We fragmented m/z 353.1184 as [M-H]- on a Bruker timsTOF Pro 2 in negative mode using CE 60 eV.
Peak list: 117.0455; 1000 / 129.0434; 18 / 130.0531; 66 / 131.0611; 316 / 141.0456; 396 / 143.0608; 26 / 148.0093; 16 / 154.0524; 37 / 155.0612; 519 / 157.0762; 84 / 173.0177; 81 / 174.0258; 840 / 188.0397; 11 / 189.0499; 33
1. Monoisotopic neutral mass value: 354.1263
2. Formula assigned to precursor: C17H17N6OS-
3. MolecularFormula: C17H18N6OS
4. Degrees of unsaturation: 12
5. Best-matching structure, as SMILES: Cc1cc(-c2ncccc2NC(=O)NC2CCc3ncnn3C2)cs1
